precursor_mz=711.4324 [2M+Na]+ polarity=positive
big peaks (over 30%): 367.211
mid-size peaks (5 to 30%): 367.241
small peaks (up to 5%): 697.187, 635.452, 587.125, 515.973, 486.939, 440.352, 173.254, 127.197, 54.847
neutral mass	344.2212
formula	C19H28N4O2
precursor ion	C38H56N8NaO4+
fragments	367.211 C19H28N4NaO2+
rdbe	8
instrument	Bruker timsTOF Pro 2
collision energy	40 eV
ccs	259.8
